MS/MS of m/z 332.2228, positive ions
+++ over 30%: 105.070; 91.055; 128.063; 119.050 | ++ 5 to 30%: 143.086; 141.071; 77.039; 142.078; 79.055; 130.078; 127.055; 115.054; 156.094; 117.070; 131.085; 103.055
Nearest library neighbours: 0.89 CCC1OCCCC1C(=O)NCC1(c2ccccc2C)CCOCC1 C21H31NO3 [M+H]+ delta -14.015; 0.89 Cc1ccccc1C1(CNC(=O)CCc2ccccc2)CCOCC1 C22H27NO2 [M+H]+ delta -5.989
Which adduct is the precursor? [M+H]+
Assigned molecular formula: C20H29NO3
Which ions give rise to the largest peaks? 143.086 C11H11+; 141.071 C11H9+; 128.063 C10H8+; 105.070 C8H9+; 91.055 C7H7+
Notes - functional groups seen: amide; methoxy; benzene ring
Deduced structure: O(C)C1(CC(=O)NCC2(c3ccccc3C)CCOCC2)CCC1
Instrument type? Bruker timsTOF Pro 2
Collision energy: 60 eV
CCS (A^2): 181.6
